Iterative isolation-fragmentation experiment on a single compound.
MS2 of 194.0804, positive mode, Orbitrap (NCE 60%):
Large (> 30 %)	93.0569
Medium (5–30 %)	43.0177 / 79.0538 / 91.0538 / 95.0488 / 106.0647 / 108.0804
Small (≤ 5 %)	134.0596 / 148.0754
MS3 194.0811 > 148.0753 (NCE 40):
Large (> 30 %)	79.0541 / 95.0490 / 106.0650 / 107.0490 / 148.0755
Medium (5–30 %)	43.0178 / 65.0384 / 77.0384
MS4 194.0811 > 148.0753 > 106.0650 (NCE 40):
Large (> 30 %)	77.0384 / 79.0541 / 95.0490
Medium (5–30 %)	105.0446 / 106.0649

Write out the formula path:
C10H12NO3+ -(CH2O2)-> C9H10NO+ -(C2H2O)-> C7H8N+
ADDUCT: [M+H]+
FORMULA: C10H11NO3
SMILES: CC(=O)Nc1cccc(C(=O)O)c1C
NAME: 3-ACETAMIDO-2-METHYLBENZOIC ACID
